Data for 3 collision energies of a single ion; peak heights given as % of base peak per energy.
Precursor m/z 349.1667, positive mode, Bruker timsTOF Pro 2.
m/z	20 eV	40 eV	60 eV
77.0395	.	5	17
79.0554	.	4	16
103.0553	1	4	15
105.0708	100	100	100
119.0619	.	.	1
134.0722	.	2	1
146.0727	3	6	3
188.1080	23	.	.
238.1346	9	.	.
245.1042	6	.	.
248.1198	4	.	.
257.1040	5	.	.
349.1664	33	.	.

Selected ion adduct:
[M+H]+
Assign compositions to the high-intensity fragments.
188.1080 C12H14NO+; 105.0708 C8H9+; 103.0553 C8H7+; 79.0554 C6H7+; 77.0395 C6H5+
Neutral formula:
C20H20N4O2
SMILES:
Cc1ccc(CN2C(=O)CCC2C(=O)Nc2cccc3cn[nH]c23)cc1
Title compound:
N-(1H-indazol-7-yl)-1-[(4-methylphenyl)methyl]-5-oxopyrrolidine-2-carboxamide
